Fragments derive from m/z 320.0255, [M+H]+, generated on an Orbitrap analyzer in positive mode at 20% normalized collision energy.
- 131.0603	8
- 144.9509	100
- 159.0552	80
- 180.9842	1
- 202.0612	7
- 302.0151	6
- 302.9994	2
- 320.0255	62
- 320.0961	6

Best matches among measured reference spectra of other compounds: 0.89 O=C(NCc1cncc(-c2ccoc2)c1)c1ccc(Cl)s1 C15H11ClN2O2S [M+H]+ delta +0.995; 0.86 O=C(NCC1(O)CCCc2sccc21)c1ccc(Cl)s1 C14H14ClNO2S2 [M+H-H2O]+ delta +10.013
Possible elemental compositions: C14H10ClN3O2S (0.0 ppm), C10F3N9O (+1.4 ppm), C10H8F3N5S2 (+2.8 ppm), C8H5F3N7O2P (-3.8 ppm); 39 CHNOPSFCl formulas within 5 ppm
Based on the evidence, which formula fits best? C14H10ClN3O2S
Write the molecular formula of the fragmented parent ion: C14H11ClN3O2S+
Top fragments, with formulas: 159.0552 C9H7N2O+; 144.9509 C5H2ClOS+; 131.0603 C8H7N2+
Structural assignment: Clc1ccc(C(=O)NCc2nccnc2-c2ccoc2)s1
What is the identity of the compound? 5-chloro-N-{[3-(furan-3-yl)pyrazin-2-yl]methyl}thiophene-2-carboxamide
